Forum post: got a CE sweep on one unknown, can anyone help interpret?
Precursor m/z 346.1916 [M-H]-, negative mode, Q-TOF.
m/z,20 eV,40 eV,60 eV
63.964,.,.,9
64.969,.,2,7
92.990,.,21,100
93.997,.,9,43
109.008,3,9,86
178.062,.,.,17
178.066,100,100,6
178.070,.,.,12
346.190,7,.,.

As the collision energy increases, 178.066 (C5H12N3O2S-) gives way to 92.990 (CH3NO2S-) as the dominant ion.
fragments: 178.066 C5H12N3O2S-; 93.997 CH4NO2S-; 92.990 CH3NO2S-
formula: C14H29N5O3S
name: N-[2-(4-methylpiperidin-1-yl)ethyl]-4-(methylsulfamoyl)piperazine-1-carboxamide
smiles: CNS(=O)(=O)N1CCN(C(=O)NCCN2CCC(C)CC2)CC1
